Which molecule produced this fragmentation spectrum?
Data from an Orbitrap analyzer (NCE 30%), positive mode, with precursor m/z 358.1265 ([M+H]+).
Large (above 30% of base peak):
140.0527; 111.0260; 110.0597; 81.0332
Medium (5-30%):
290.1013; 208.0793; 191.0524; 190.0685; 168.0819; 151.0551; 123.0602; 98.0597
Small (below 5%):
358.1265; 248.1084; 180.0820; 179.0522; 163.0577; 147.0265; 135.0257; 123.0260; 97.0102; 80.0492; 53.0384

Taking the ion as [M+H]+, the neutral mass is 358.1265 - 1.0073 = 357.1192 Da.
Mass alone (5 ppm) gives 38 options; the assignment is C20H20FNO2S, error -1.8 ppm, RDBE 11.
Candidate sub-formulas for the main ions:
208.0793 C11H14NOS+, loss of C9H7FO
191.0524 C11H11OS+, loss of C9H10FNO
190.0685 C11H12NS+, loss of C9H9FO2
151.0551 C9H8FO+, loss of C11H13NOS
140.0527 C7H10NS+, loss of C13H11FO2
123.0602 C8H8F+, loss of C12H13NO2S
111.0260 C6H7S+, loss of C14H14FNO2
110.0597 C6H8NO+, loss of C14H13FOS
81.0332 C5H5O+, loss of C15H16FNOS
Cleavage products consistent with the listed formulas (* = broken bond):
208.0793 *N(CCc1cccs1)Cc1ccoc1
151.0551 *C(=O)CCc1ccccc1F
140.0527 *CN(*)CCc1cccs1
123.0602 *CCc1ccccc1F
Solution: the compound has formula C20H20FNO2S and SMILES O=C(CCc1ccccc1F)N(CCc1cccs1)Cc1ccoc1.
